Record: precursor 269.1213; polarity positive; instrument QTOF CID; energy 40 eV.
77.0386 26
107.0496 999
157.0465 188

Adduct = [M+H]+
Neutral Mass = 268.1136
Candidate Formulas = C12H14F2N4O (+1.7 ppm), C9H15F3N4O2 (-2.6 ppm), C14H20O3S (+2.6 ppm), C10H19F2N2O2P (-4.5 ppm), C12H17FN4S (-6.6 ppm); 18 CHNOPSFCl formulas within 10 ppm
Formula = C12H14F2N4O
Precursor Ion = C12H15F2N4O+
Rdbe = 7
Smiles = Cc1nc(NCc2ccc(OC(F)F)cc2)n(C)n1
